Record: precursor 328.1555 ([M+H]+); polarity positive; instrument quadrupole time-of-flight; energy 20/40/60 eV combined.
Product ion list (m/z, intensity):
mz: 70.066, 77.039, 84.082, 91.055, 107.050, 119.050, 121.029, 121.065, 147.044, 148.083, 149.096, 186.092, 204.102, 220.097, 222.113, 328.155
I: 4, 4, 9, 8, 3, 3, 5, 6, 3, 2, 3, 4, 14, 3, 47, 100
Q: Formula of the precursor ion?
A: C19H22NO4+
Q: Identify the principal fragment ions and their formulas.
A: 222.113 C12H16NO3+; 204.102 C12H14NO2+; 186.092 C12H12NO+; 121.065 C8H9O+; 121.029 C7H5O2+; 91.055 C7H7+; 84.082 C5H10N+; 77.039 C6H5+
Q: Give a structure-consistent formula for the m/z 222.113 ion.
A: C12H16NO3+
Q: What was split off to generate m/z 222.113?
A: C7H6O
Q: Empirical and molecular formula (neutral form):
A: C19H21NO4
Q: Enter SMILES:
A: c1ccc(OCCN2Cc3ccccc3OCC2C)cc1C(=O)O
